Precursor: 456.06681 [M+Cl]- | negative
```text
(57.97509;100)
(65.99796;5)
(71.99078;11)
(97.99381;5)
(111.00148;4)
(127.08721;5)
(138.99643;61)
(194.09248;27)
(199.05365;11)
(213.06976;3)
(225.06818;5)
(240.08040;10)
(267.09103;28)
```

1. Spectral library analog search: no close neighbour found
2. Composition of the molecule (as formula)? C18H20ClN5O3S
3. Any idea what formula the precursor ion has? C18H20Cl2N5O3S-
4. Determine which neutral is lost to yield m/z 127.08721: C12H9Cl2N3O2S
5. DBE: 11
6. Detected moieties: amide, urea, benzene ring, piperidine, thiazole, aryl chloride
7. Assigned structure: NC(=O)C1CCN(C(=O)Cc2csc(NC(=O)Nc3ccc(Cl)cc3)n2)CC1
8. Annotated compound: 1-[2-(2-{[(4-CHLOROPHENYL)CARBAMOYL]AMINO}-1,3-THIAZOL-4-YL)ACETYL]PIPERIDINE-4-CARBOXAMIDE
9. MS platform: Orbitrap ID-X
10. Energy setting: NCE 60%
